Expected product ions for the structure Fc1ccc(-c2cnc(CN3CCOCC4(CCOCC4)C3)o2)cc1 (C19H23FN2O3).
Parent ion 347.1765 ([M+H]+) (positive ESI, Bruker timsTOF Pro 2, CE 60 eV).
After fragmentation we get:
- major: 121.0456
- moderate: 101.0396 / 123.0249 / 184.1341
- minor: 72.0820 / 95.0300 / 79.0558 / 88.0767 / 156.1028 / 83.0502 / 75.0239 / 125.0839
Collision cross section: 185.5
